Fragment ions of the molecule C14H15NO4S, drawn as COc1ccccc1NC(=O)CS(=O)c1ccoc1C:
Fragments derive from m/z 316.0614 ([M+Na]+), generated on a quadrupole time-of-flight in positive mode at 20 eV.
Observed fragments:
mz,intensity,formula
129.031,344,C7H6NaO+
144.054,214,
145.062,171,
158.058,135,C8H9NNaO+
186.051,253,C9H9NNaO2+
187.061,999,C9H10NNaO2+
188.083,135,
316.062,249,C14H15NNaO4S+
Collision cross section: 174.5
